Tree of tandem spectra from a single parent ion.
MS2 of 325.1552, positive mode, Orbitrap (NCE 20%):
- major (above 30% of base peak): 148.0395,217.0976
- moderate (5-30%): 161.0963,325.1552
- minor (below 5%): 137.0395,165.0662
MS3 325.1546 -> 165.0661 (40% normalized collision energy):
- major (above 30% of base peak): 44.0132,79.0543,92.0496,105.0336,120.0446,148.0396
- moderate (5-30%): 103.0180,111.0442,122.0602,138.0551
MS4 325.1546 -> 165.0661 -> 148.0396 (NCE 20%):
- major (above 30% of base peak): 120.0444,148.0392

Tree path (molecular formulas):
C19H21N2O3+ -(C11H12O)-> C8H9N2O2+ -(H3N)-> C8H6NO2+
What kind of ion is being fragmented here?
[M+H]+
What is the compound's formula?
C19H20N2O3
Annotated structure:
COc1ccccc1C1CCCN1C(=O)c1cccc(C(N)=O)c1
